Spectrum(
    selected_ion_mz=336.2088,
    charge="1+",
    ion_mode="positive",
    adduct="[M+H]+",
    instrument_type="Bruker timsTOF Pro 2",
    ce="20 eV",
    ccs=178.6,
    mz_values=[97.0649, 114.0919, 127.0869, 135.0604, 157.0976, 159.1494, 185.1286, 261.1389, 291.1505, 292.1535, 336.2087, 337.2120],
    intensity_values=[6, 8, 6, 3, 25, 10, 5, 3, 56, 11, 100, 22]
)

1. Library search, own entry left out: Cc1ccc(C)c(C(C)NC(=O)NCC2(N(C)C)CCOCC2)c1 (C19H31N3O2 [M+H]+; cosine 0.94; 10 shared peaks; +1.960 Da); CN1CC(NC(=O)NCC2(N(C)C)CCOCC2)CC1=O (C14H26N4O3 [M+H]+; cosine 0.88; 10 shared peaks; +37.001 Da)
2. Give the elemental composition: C18H26FN3O2
3. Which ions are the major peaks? 291.1505 C16H20FN2O2+, 159.1494 C8H19N2O+, 157.0976 C7H13N2O2+
4. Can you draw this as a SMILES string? c1c(F)ccc2c1C(NC(=O)NCC1(N(C)C)CCOCC1)CC2
